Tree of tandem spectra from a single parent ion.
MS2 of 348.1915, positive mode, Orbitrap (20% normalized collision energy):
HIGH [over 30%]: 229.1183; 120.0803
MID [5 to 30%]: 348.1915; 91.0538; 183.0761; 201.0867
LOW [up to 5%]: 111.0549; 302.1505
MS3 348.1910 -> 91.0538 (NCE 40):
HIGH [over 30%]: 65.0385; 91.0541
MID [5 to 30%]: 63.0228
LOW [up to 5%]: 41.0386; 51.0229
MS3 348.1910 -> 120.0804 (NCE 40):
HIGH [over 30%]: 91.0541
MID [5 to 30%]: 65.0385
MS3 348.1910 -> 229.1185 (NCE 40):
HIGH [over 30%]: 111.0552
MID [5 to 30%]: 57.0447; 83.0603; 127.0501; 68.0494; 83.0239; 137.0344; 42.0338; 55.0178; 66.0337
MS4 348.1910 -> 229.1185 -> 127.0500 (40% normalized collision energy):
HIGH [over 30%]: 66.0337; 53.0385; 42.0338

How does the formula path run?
C18H26N3O4+ -(C11H19N3O4)-> C7H7+
C18H26N3O4+ -(C10H16N2O4)-> C8H10N+
C18H26N3O4+ -(C8H9N)-> C10H17N2O4+ -(C5H10O2)-> C5H7N2O2+
adduct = [M+H]+
formula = C18H25N3O4
smiles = CCOC(=O)NN=C1CCN(Cc2ccccc2)CC1C(=O)OCC
